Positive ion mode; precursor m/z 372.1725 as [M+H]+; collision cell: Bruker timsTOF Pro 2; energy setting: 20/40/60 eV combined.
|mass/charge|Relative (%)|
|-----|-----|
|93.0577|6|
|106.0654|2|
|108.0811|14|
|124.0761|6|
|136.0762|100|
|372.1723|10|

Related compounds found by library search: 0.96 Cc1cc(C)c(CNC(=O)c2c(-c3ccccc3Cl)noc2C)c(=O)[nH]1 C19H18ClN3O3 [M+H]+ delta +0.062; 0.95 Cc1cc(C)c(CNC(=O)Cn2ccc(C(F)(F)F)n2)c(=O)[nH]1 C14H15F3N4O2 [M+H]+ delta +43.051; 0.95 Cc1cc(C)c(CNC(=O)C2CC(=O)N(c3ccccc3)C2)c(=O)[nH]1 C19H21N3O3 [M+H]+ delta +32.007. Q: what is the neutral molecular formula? C20H22FN3O3. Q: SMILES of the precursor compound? Cc1cc(C)c(CNC(=O)C2CC(=O)N(c3ccc(C)c(F)c3)C2)c(=O)[nH]1.
